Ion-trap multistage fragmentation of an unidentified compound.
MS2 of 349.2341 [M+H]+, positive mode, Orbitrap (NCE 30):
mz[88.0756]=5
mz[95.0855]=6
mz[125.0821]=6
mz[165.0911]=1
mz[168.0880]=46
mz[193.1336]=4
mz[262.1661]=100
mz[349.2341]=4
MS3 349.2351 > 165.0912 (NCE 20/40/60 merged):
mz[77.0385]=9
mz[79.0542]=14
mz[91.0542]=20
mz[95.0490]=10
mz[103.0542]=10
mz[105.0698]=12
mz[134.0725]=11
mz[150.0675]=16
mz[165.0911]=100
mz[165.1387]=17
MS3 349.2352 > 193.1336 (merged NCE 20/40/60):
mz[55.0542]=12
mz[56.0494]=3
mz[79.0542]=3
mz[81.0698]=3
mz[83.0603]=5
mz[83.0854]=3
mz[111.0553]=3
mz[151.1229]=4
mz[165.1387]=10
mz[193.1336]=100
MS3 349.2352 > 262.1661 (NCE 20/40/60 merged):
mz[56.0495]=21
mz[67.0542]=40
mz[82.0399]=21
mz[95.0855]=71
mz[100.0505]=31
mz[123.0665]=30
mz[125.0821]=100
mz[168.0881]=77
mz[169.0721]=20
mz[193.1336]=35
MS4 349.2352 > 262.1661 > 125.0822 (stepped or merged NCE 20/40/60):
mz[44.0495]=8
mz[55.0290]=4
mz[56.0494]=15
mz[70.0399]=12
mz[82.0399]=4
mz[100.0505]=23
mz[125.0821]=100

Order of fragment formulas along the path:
C17H29N6O2+ -(C6H12N4O)-> C11H17N2O+
C17H29N6O2+ -(C4H9NO)-> C13H20N5O+ -(C8H11NO)-> C5H9N4+
What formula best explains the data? C17H28N6O2
Connectivity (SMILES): O=C(NCC1(N2CCOCC2)CCCCC1)N1CCn2cnnc2C1
